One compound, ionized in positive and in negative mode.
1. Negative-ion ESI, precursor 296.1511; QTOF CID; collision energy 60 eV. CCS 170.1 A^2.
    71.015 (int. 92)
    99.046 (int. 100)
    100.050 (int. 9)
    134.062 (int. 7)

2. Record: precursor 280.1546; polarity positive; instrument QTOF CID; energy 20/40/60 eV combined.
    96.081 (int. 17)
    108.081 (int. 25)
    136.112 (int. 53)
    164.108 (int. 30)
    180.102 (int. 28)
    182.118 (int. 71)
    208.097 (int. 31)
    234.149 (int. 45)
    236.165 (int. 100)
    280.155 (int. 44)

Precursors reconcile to 297.1584 from 296.1511 as [M-H]-, 297.1579 from 280.1546 as [M+H-H2O]+.
formula: C15H23NO5
fragments: from the [M+H-H2O]+ precursor, 236.165 C14H22NO2+; 234.149 C14H20NO2+; 208.097 C11H14NO3+; 182.118 C10H16NO2+; 136.112 C9H14N+
smiles: O=C(OCC1CC1)N1CCCC(O)(C2(C(=O)O)CCC2)C1
name: 1-{1-[(cyclopropylmethoxy)carbonyl]-3-hydroxypiperidin-3-yl}cyclobutane-1-carboxylic acid
